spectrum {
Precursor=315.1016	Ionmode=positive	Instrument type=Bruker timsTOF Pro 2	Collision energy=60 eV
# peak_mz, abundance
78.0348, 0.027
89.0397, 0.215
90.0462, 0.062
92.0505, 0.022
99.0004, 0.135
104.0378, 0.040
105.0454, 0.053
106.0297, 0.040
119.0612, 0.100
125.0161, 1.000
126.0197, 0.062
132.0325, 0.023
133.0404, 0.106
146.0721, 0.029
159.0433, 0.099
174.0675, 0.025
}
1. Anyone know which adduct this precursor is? [M+H]+
2. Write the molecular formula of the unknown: C16H15ClN4O
3. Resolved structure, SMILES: Cn1cc(-c2c[nH]cc2C(=O)NCc2ccc(Cl)cc2)cn1
